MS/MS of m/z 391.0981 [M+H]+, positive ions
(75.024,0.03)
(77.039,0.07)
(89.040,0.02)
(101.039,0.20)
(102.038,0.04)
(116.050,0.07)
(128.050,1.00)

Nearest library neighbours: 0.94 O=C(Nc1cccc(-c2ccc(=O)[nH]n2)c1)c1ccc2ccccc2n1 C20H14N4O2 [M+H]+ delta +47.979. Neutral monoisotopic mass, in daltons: 390.0899. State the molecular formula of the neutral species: C19H14N6O2S. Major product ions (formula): 128.050 C9H6N+, 116.050 C8H6N+, 101.039 C8H5+, 77.039 C6H5+. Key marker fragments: 77.039 = phenyl. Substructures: nitrile, sulfonamide, benzene ring, pyridine. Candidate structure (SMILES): N#Cc1ccc(Cn2cnc(NS(=O)(=O)c3cccc4cccnc34)n2)cc1. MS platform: Bruker timsTOF Pro 2. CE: 60 eV. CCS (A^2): 190.6.
